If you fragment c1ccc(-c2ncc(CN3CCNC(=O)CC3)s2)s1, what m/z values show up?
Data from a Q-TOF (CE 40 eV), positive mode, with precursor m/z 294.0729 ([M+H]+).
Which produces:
| m/z | rel. int. |
|---|---|
| 222.005 | 2 |
| 179.995 | 100 |
| 167.995 | 57 |
| 136.023 | 3 |
| 127.087 | 10 |
| 110.007 | 3 |
| 85.077 | 24 |
